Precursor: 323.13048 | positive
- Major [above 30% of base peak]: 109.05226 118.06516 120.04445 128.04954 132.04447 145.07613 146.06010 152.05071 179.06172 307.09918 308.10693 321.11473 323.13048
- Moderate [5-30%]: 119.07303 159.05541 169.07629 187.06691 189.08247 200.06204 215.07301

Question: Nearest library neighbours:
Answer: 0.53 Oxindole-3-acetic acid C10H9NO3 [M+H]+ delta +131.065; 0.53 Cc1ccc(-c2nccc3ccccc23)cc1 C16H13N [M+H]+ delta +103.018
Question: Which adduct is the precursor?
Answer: [M+H]+
Question: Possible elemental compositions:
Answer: C12H23ClN4O2S (+0.6 ppm), C18H15FN4O (+0.7 ppm), C8H21F3N6S2 (+3.4 ppm), C7H18ClF3N8O (-3.8 ppm), C9H21ClF2N4O4 (+3.9 ppm); 25 CHNOPSFCl formulas within 5 ppm
Question: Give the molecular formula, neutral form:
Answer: C18H15FN4O
Question: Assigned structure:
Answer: Oc1ccc(Nc2nc(N3CCc4ccccc43)ncc2F)cc1
Question: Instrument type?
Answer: Orbitrap ID-X
Question: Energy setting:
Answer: 60% (normalized)
